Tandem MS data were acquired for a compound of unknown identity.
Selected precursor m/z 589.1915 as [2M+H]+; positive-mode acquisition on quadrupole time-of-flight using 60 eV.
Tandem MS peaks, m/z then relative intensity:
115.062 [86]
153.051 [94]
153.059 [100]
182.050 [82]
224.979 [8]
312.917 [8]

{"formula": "C13H12F2N4O2", "smiles": "O=C(NCc1n[nH]c(=O)[nH]1)C1CC1c1ccc(F)c(F)c1", "name": "2-(3,4-difluorophenyl)-N-[(5-oxo-4,5-dihydro-1H-1,2,4-triazol-3-yl)methyl]cyclopropane-1-carboxamide"}
